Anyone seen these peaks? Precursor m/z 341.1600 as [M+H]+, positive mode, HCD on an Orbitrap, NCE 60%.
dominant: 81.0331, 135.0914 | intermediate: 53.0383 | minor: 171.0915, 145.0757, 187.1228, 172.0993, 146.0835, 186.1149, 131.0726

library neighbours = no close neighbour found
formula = C18H20N4O3
fragments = 145.0757 C9H9N2+, 135.0914 C8H11N2+, 81.0331 C5H5O+, 53.0383 C4H5+
smiles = Cc1cc(C(=O)N(Cc2cc(C3CC3)n(C)n2)Cc2ccco2)no1
